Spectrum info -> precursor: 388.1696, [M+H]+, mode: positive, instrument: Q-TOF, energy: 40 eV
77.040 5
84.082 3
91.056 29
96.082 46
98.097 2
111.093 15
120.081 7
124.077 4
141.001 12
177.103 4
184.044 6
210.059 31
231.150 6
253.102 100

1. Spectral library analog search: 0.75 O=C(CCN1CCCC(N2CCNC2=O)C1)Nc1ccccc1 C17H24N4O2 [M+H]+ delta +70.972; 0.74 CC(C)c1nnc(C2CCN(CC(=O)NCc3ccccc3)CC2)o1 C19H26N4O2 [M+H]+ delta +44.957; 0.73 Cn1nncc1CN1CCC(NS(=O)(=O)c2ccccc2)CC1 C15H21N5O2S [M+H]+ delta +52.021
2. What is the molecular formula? C20H25N3O3S
3. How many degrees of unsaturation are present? 10
4. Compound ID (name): 2-(4-benzenesulfonamidopiperidin-1-yl)-N-benzylacetamide
5. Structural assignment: O=C(CN1CCC(NS(=O)(=O)c2ccccc2)CC1)NCc1ccccc1
